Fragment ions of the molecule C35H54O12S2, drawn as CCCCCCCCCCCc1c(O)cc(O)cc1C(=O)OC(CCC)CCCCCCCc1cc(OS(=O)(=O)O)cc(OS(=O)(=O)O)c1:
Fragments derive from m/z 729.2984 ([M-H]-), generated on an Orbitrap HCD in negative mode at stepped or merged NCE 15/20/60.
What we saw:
79.957|21%,91.019|12%,124.016|3%,245.190|9%,261.185|27%,263.200|13%,277.180|3%,279.195|100%,289.179|37%,295.189|2%,307.190|2%,341.142|3%,359.151|15%,649.340|10%
